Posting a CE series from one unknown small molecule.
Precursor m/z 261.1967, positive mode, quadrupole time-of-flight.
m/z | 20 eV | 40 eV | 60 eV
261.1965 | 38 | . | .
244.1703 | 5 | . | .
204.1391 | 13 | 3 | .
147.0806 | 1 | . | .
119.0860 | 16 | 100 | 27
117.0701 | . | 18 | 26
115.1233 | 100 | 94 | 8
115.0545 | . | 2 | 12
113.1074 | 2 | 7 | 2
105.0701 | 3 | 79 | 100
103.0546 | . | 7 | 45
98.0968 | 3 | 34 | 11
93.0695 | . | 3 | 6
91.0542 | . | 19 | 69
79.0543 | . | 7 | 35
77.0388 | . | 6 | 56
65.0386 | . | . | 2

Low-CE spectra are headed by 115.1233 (C6H15N2+); high-CE spectra are headed by 105.0701 (C8H9+).
ADDUCT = [M+H]+
FRAGMENTS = 204.1391 C13H18NO+; 119.0860 C9H11+; 117.0701 C9H9+; 115.1233 C6H15N2+; 115.0545 C9H7+; 105.0701 C8H9+; 103.0546 C8H7+; 98.0968 C6H12N+
FORMULA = C16H24N2O
SMILES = Cc1cccc(CCC(=O)N2CC(C)NC(C)C2)c1
